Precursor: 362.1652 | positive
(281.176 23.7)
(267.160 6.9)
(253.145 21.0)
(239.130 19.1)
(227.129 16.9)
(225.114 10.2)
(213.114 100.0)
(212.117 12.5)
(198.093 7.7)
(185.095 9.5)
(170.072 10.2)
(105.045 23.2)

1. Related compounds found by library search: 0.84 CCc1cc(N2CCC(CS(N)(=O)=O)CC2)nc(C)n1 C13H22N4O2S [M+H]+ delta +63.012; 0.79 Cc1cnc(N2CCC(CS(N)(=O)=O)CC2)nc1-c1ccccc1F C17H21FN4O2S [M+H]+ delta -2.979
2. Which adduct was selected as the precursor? [M+H]+
3. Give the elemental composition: C17H23N5O2S
4. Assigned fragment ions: 281.176 C17H21N4+; 253.145 C15H17N4+; 239.130 C14H15N4+; 213.114 C12H13N4+; 105.045 C6H5N2+
5. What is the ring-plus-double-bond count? 9
6. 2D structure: N1(c2cc(CC)nc(-c3ccncc3)n2)CCC(CS(N)(=O)=O)CC1
7. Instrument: Bruker timsTOF Pro 2
8. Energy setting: 60 eV
9. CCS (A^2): 198.2
